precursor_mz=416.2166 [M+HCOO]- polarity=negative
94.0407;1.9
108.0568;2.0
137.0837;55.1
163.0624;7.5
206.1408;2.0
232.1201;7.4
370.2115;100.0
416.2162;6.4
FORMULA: C17H25N9O
FRAGMENTS: 370.2115 C17H24N9O-; 163.0624 C7H7N4O-; 137.0837 C6H9N4-
SMILES: CNc1cc(N2CCCC2CNC(=O)NCCNc2cnccn2)ncn1
NAME: 3-({1-[6-(methylamino)pyrimidin-4-yl]pyrrolidin-2-yl}methyl)-1-{2-[(pyrazin-2-yl)amino]ethyl}urea
INSTRUMENT: Bruker timsTOF Pro 2
COLLISION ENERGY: stepped 20/40/60 eV
CCS: 203.3
